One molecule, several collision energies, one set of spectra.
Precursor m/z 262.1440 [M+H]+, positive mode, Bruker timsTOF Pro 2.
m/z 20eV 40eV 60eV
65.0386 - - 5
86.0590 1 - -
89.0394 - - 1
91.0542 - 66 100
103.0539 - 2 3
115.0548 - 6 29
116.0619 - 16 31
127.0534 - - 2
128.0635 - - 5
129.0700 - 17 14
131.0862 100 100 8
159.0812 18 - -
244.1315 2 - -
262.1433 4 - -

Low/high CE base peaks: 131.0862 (C10H11+) / 91.0542 (C7H7+).
Annotate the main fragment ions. 159.0812 C11H11O+; 131.0862 C10H11+; 129.0700 C10H9+; 116.0619 C9H8+; 115.0548 C9H7+; 91.0542 C7H7+
Anyone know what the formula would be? C15H19NO3
Report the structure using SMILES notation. Cc1ccccc1C1(C(=O)N(C)CCC(=O)O)CC1
